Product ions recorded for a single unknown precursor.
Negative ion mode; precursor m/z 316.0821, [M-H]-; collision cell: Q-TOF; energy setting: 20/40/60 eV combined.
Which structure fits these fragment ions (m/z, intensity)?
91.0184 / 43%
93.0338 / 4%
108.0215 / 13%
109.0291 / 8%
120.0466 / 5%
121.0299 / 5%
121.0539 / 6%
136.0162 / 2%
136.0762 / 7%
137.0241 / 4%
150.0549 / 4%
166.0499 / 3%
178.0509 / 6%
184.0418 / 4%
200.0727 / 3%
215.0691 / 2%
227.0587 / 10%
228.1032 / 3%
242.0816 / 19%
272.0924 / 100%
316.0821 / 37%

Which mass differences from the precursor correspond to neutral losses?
CO2 (carbon dioxide) to 272.0924
Empirical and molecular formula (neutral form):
C16H15NO6
Q: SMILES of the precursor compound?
Cc1oc(CN(C)C(=O)c2cccc3c2OCO3)cc1C(=O)O
